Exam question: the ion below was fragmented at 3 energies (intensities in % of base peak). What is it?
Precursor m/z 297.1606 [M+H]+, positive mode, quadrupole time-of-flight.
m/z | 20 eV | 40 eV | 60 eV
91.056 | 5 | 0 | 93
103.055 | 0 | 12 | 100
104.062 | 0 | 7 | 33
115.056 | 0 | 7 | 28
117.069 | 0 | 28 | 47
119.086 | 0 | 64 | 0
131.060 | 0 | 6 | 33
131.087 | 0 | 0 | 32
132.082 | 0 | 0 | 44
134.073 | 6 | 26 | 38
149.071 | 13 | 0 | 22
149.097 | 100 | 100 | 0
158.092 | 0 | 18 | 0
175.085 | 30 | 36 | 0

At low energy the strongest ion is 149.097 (C10H13O+), but at high energy 103.055 (C8H7+) outgrows it.
formula	C18H20N2O2
smiles	c1cc(OC)c(C(C)Nc2ccc3c(c2)C(=O)NC3)cc1C
